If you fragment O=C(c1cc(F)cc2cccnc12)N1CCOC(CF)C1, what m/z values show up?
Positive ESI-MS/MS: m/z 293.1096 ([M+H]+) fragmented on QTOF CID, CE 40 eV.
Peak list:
Tall (above 30% of base peak): 146.0406 [C9H5FN+], 174.0356
Short (below 5%): 126.0342 [C9H4N+]
